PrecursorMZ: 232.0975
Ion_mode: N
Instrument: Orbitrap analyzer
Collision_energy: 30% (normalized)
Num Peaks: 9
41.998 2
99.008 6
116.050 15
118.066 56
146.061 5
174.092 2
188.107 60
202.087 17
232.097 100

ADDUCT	[M-H]-
FORMULA	C13H15NO3
SMILES	Cc1ccc(CN2CC(C(=O)O)CC2=O)cc1
